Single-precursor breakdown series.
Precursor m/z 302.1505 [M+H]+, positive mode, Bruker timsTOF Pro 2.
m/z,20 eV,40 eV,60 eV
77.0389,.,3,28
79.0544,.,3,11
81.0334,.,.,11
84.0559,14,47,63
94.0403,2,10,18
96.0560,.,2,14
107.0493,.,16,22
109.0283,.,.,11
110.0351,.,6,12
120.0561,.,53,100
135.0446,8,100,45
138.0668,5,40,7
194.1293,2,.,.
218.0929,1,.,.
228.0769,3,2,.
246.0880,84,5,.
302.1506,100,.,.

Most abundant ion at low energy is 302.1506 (C16H20N3O3+); at high energy it is 120.0561 (C6H6N3+).
{"formula": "C16H19N3O3", "smiles": "N(C(=O)C1COc2ccccc2O1)c1ccnn1CC(C)C"}
